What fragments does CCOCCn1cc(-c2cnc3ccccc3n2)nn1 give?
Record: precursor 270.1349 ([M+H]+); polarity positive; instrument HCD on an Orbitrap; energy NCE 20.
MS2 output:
MZ:
45.0335,73.0647,143.0605,145.0761,169.0634,170.0714,183.0792,196.0871,213.0899,214.0977,242.1291,270.1351
relative abundance:
35,20,3,2,4,47,3,11,18,6,11,100
